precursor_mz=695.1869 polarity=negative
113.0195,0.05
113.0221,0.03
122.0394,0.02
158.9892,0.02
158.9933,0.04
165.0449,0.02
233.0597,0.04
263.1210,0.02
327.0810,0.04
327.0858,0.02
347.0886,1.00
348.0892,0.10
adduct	[2M-H]-
formula	C14H18F2N2O4S
groups	amide; alcohol; sulfonamide; benzene ring; aryl fluoride
smiles	O=C(CNS(=O)(=O)c1c(F)cccc1F)NCC1(O)CCCC1
instrument	Bruker timsTOF Pro 2
collision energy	stepped 20/40/60 eV
ccs	240.1
